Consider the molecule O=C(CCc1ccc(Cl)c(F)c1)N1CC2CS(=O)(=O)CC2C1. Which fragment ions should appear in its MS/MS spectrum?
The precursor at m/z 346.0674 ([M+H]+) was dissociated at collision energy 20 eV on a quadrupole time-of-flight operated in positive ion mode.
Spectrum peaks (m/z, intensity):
- LARGE (30-100%): 162.0590 [C6H12NO2S+], 346.0684 [C15H18ClFNO3S+]
- MEDIUM (5-30%): 157.0221 [C8H7ClF+]
- SMALL (0-5%): 185.0171 [C9H7ClFO+]
